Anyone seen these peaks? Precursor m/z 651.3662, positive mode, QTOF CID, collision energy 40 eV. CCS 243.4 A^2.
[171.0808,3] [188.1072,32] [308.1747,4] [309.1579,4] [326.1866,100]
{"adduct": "[2M+H]+", "formula": "C19H23N3O2", "smiles": "CN(Cc1cccc(=O)[nH]1)C(=O)c1ccc2c(c1)C(CN)CCC2"}
